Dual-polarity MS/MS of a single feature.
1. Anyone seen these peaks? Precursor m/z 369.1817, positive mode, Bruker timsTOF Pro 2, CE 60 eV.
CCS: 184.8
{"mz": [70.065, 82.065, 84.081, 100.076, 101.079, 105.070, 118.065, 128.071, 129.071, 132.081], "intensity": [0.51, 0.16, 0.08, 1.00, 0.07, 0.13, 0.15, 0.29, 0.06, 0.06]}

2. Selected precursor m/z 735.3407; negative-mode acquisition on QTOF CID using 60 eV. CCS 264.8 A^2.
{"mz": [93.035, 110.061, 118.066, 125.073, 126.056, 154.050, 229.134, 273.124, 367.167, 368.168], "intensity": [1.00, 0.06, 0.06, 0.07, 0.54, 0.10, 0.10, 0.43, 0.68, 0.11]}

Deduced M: 368.1744 from 369.1817 as [M+H]+, 368.1740 from 735.3407 as [2M-H]-.
Q: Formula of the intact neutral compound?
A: C21H24N2O4
Q: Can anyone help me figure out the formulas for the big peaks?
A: from the [M+H]+ precursor, 128.071 C6H10NO2+; 118.065 C8H8N+; 100.076 C5H10NO+; 82.065 C5H8N+; 70.065 C4H8N+
Q: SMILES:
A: O=C(CN1CCCC1C(=O)O)NCc1ccccc1COc1ccccc1
